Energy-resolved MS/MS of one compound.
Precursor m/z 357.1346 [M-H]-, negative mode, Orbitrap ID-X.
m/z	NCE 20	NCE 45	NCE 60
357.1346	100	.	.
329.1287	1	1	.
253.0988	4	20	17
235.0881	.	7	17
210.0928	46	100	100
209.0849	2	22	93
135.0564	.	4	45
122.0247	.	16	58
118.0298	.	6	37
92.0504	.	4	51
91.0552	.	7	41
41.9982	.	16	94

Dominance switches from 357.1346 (C21H17N4O2-) to 210.0928 (C14H12NO-) across the collision energy range.
{"formula": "C21H18N4O2", "smiles": "Cc1cccc(C(=O)Nc2ccc(C(=O)NN=Cc3cccnc3)cc2)c1"}
